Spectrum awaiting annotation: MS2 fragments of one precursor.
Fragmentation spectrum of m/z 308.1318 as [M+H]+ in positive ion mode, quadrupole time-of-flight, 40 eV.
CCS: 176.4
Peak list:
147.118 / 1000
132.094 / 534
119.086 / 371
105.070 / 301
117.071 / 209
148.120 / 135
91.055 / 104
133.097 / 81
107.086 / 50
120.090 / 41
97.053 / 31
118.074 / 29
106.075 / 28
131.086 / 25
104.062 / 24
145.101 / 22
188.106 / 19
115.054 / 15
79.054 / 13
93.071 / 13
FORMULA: C16H21NO3S
SMILES: Cc1cc(CS(=O)(=O)Cc2ccc(C(C)(C)C)cc2)on1
NAME: 5-{[(4-tert-butylphenyl)methanesulfonyl]methyl}-3-methyl-1,2-oxazole
